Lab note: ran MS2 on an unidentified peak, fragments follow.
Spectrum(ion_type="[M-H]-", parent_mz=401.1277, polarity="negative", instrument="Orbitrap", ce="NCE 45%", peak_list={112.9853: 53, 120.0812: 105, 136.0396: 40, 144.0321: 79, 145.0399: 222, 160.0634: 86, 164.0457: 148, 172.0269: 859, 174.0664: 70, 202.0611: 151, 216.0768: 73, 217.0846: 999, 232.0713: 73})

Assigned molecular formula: C19H22N4O4S
What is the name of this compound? 5-{4-[ETHYL(PHENYL)SULFAMOYL]-5-METHYLFURAN-2-YL}-N,N-DIMETHYL-1H-PYRAZOLE-4-CARBOXAMIDE
Annotation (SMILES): CCN(c1ccccc1)S(=O)(=O)c1cc(-c2[nH]ncc2C(=O)N(C)C)oc1C
